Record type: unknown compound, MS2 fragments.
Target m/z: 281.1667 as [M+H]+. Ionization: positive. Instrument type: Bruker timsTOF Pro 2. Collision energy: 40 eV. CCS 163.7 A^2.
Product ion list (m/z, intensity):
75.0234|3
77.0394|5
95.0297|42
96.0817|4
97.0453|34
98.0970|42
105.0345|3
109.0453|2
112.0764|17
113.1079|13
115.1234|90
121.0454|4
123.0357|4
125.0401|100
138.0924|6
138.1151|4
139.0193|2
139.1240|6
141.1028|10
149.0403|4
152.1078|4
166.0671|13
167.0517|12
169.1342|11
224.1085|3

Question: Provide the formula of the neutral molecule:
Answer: C15H21FN2O2
Question: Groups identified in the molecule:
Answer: amide; secondary amine; benzene ring; piperazine; aryl fluoride
Question: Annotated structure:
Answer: CC1CN(C(=O)CCOc2ccc(F)cc2)CC(C)N1
